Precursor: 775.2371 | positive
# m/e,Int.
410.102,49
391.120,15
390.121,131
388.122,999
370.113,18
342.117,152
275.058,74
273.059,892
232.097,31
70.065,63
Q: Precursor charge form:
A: [2M+H]+
Q: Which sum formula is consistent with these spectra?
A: C20H21NO5S
Q: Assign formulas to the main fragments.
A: 388.122 C20H22NO5S+; 342.117 C19H20NO3S+; 273.059 C15H13O3S+; 232.097 C13H14NO3+; 70.065 C4H8N+
Q: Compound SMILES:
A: Cc1ccc(S(=O)(=O)Cc2ccc(C(=O)N3CCCC3C(=O)O)cc2)cc1
Q: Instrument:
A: Bruker timsTOF Pro 2
Q: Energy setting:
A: 40 eV
Q: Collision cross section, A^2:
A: 283.6
